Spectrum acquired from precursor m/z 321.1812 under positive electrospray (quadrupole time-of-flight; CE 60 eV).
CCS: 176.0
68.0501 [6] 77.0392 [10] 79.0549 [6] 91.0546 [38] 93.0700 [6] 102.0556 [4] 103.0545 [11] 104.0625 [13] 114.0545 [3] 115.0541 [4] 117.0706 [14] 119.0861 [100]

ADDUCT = [M+H]+
FORMULA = C17H24N2O4
GROUPS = carboxylic acid, amide, alcohol, tertiary amine, benzene ring, pyrrolidine
SMILES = Cc1ccc(C)c(CC(=O)N2CC(O)C(N(C)CC(=O)O)C2)c1
NAME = 2-{[(4R)-1-[2-(2,5-dimethylphenyl)acetyl]-4-hydroxypyrrolidin-3-yl](methyl)amino}acetic acid
